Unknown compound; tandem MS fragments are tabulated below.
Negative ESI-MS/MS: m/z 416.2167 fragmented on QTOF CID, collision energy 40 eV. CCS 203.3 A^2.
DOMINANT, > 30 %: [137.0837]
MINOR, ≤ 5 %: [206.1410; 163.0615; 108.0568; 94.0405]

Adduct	[M+HCOO]-
Formula	C17H25N9O
Smiles	CNc1cc(N2CCCC2CNC(=O)NCCNc2cnccn2)ncn1
